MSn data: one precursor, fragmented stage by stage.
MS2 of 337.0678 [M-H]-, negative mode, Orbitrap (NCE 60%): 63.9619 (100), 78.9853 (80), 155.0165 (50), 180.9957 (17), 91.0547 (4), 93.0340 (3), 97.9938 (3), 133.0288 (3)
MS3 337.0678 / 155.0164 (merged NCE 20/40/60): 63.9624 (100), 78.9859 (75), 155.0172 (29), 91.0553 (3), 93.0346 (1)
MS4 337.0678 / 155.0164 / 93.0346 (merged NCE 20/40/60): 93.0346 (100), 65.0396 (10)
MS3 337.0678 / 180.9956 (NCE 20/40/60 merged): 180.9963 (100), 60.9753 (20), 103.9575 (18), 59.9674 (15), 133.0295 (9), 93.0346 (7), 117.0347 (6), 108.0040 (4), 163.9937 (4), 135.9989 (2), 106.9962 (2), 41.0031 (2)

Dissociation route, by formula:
C15H17N2O3S2-, minus C8H10N2OS gives C7H7O2S-, minus CH2OS gives C6H5O-
C15H17N2O3S2-, minus C7H12N2S gives C8H5O3S-
Q: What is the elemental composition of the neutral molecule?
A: C15H18N2O3S2
Q: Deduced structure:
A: CC(C)(C)c1csc(NC(=O)CS(=O)(=O)c2ccccc2)n1
